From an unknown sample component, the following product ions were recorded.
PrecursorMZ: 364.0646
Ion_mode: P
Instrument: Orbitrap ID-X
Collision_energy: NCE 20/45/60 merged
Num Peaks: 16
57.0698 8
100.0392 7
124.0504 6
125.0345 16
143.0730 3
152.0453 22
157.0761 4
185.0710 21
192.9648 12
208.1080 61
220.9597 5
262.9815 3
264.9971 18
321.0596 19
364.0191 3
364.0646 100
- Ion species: [M+H]+
- Anyone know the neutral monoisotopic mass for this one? 363.0582
- Precursor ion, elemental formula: C16H19BrN3O2+
- Interpreted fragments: 208.1080 C10H14N3O2+; 185.0710 C11H9N2O+; 152.0453 C6H6N3O2+
- Formula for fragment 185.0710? C11H9N2O+
- Neutral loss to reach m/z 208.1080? C6H5Br
- Marker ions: 57.0698 = butyl cation
- What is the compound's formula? C16H18BrN3O2
- Note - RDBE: 9
- Notes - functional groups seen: lactam; urea; benzene ring; aryl bromide
- Proposed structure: CC(C)CN1CC2=C(C1=O)C(c1ccc(Br)cc1)NC(=O)N2
